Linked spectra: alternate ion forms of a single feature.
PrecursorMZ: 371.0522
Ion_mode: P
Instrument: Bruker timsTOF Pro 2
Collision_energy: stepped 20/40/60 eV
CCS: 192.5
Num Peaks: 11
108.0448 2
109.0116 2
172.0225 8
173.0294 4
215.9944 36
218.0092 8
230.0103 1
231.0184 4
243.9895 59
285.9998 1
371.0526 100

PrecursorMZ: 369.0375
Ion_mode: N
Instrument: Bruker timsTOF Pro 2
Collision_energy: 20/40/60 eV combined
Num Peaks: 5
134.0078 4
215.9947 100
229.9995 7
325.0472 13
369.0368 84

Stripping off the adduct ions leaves 370.0449 from 371.0522 as [M+H]+; 370.0448 from 369.0375 as [M-H]-.
formula	C18H14N2O3S2
fragments	from the [M+H]+ precursor, 243.9895 C12H6NOS2+, 218.0092 C11H8NS2+, 215.9944 C11H6NS2+, 172.0225 C10H6NS+
smiles	O=C(O)C1C2CN(C(=O)c3ccc(-c4nc5ccccc5s4)s3)CC21
